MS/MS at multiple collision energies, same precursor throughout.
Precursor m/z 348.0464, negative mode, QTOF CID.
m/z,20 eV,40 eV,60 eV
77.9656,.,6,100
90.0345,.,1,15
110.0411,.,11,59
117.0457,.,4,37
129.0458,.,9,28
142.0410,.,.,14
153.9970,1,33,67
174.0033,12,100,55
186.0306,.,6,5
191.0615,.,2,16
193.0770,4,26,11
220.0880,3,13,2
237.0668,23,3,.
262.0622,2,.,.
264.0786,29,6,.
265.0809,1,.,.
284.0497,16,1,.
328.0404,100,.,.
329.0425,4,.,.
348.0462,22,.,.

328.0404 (C15H10N3O4S-) is most intense at low collision energy but is overtaken by 77.9656 (NO2S-) at high collision energy.
- Note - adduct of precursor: [M-H]-
- Can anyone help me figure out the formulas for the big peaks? 328.0404 C15H10N3O4S-, 284.0497 C14H10N3O2S-, 174.0033 C6H5FNO2S-, 153.9970 C6H4NO2S-, 142.0410 C8H4N3-, 129.0458 C8H5N2-, 117.0457 C7H5N2-, 77.9656 NO2S-
- Which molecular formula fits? C15H12FN3O4S
- Name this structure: 2-[(2-fluorobenzenesulfonamido)methyl]-1H-1,3-benzodiazole-5-carboxylic acid
- Connectivity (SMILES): O=C(O)c1ccc2[nH]c(CNS(=O)(=O)c3ccccc3F)nc2c1
